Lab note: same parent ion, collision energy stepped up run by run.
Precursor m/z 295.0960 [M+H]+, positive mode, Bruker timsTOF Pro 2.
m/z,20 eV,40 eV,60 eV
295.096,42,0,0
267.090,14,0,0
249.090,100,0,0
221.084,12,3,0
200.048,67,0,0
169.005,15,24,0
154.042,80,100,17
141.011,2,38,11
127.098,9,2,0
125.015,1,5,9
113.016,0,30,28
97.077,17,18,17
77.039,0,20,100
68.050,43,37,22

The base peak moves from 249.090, C12H14ClN4+, at the lowest energy to 77.039, C6H5+, at the highest.
Question: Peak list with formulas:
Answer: 249.090 C12H14ClN4+, 200.048 C9H11ClNO2+, 169.005 C8H6ClO2+, 154.042 C8H9ClN+, 141.011 C7H6ClO+, 113.016 C6H6Cl+, 77.039 C6H5+
Question: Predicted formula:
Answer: C13H15ClN4O2
Question: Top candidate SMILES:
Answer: CN(Cc1cn(C)nn1)C(C(=O)O)c1cccc(Cl)c1
